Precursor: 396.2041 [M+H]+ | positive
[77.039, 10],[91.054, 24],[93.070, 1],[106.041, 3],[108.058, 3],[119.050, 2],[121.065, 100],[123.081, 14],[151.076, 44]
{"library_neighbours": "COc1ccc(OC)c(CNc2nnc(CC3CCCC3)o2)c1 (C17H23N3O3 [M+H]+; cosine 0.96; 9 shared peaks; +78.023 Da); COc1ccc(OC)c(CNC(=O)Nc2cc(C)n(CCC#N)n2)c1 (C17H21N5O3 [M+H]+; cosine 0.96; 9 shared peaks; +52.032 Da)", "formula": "C21H25N5O3", "smiles": "COc1ccc(Cn2ncc3cc(C(=O)N(C)C4CCNC4)cnc32)c(OC)c1", "name": "1-[(2,4-dimethoxyphenyl)methyl]-N-methyl-N-(pyrrolidin-3-yl)-1H-pyrazolo[3,4-b]pyridine-5-carboxamide", "instrument": "Bruker timsTOF Pro 2", "collision_energy": "60 eV", "ccs": "211.0"}
